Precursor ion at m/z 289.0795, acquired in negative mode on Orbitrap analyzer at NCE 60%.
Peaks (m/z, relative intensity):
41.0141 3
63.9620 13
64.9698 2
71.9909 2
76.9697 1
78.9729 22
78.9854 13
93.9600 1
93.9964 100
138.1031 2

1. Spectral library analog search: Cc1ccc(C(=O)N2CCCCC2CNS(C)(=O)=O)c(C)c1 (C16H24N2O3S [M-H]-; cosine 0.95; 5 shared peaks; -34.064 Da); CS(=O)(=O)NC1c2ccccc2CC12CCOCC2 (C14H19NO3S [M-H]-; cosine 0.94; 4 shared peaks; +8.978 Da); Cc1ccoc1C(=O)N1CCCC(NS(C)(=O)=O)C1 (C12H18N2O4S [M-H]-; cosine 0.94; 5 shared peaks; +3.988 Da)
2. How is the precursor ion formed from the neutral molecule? [M-H]-
3. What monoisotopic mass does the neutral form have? 290.0871
4. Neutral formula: C10H18N4O2S2
5. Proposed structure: Cc1nsc(N2CCCCC2CNS(C)(=O)=O)n1
